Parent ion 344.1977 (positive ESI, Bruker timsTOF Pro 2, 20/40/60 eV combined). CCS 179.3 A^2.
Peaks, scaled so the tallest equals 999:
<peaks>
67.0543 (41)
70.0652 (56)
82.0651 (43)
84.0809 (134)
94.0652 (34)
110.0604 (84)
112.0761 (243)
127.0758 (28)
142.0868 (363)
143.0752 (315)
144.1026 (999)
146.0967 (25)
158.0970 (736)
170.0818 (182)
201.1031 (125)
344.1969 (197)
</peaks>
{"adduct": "[M+H]+", "formula": "C19H25N3O3", "smiles": "COC(=O)C1CCN(C(=O)NCCc2c[nH]c3c(C)cccc23)CC1"}
